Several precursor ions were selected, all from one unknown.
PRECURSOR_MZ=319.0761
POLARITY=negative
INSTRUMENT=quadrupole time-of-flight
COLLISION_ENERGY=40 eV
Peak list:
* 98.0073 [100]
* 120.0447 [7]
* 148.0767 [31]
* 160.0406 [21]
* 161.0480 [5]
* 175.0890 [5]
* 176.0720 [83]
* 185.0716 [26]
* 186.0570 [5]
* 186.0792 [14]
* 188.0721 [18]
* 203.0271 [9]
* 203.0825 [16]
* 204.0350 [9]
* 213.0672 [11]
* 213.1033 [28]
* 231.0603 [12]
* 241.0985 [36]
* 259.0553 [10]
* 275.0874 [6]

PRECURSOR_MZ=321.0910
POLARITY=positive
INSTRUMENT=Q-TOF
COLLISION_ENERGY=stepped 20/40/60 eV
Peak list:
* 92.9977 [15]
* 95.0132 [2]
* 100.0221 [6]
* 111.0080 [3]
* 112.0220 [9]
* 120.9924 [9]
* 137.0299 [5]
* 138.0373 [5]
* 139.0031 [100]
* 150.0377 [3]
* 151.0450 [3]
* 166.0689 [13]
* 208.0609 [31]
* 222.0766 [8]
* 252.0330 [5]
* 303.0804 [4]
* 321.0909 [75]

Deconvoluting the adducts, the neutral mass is 320.0834 from 319.0761 as [M-H]-, 320.0837 from 321.0910 as [M+H]+.
Q: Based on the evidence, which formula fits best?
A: C15H16N2O4S
Q: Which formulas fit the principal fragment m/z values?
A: from the [M+H]+ precursor, 208.0609 C10H10NO4+; 166.0689 C9H12NS+; 139.0031 C6H3O4+; 120.9924 C6HO3+; 92.9977 C5HO2+
Q: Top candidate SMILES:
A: Cc1csc(C2CCCCN2C(=O)c2cc(C(=O)O)co2)n1
